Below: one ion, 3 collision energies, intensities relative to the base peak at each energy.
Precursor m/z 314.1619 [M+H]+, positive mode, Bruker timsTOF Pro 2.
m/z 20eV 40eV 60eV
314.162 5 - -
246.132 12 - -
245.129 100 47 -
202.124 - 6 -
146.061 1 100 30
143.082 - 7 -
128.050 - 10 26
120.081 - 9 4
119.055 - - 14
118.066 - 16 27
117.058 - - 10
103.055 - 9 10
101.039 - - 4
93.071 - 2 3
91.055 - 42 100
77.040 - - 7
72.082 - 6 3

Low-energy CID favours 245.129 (C14H17N2O2+), whereas high-energy CID favours 91.055 (C7H7+).
- Write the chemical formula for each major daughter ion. 245.129 C14H17N2O2+; 146.061 C9H8NO+; 128.050 C9H6N+; 118.066 C8H8N+; 91.055 C7H7+
- What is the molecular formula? C16H19N5O2
- Compound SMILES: CC(C)C1NC(=O)N(Cc2ccc(Cn3cncn3)cc2)C1=O
